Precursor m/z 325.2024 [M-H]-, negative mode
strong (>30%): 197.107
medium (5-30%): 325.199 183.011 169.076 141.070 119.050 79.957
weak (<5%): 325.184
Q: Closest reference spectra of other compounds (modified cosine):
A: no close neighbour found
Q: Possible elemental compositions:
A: C18H30O5 (+1.1 ppm), C12H23FN10 (+1.7 ppm), C16H32F2O2S (+1.7 ppm), C19H26N4O (-3.0 ppm); 12 CHNOPSFCl formulas within 5 ppm
Q: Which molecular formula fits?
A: C19H26N4O
Q: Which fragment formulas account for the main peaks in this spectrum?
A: 197.107 C13H13N2-, 169.076 C11H9N2-, 119.050 C8H7O-
Q: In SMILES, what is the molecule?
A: CN(C)CCCNC(=O)c1ccccc1-c1n[nH]c2c1CCCC2
Q: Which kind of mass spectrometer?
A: Orbitrap ID-X, MSn scans merged into one pseudo-MS2
Q: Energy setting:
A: merged NCE 20/40/45/60
